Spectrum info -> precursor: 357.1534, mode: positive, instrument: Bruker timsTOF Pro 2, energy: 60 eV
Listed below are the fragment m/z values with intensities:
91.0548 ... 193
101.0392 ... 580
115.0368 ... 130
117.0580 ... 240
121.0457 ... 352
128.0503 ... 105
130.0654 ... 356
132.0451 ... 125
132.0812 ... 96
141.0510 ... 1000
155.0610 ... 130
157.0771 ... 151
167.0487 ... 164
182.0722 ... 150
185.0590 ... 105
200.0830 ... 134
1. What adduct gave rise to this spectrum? [M+H]+
2. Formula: C19H18F2N4O
3. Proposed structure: Cn1cc(-c2ccccc2)c(NC(=O)NCCc2ccc(F)c(F)c2)n1
4. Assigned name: 1-[2-(3,4-difluorophenyl)ethyl]-3-(1-methyl-4-phenyl-1H-pyrazol-3-yl)urea
